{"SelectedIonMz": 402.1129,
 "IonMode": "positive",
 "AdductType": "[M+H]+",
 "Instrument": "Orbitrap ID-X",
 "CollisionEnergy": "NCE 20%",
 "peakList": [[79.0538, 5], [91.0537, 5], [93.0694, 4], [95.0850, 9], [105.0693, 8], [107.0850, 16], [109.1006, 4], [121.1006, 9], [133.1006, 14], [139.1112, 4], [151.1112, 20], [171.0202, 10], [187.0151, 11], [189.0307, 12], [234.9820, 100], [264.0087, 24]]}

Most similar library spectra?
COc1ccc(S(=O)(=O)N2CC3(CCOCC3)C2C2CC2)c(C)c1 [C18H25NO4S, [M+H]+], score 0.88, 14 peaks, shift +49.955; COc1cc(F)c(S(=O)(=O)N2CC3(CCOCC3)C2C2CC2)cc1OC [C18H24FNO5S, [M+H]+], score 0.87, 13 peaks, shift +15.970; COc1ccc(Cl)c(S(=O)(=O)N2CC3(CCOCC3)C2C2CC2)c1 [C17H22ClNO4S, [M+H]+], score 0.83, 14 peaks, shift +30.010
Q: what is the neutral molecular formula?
C18H24ClNO5S
Q: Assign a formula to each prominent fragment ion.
264.0087 C9H11ClNO4S+; 234.9820 C8H8ClO4S+; 171.0202 C8H8ClO2+; 151.1112 C10H15O+; 133.1006 C10H13+; 121.1006 C9H13+; 107.0850 C8H11+; 95.0850 C7H11+
Putative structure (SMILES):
COc1cc(Cl)c(S(=O)(=O)N2CC3(CCOCC3)C2C2CC2)cc1OC
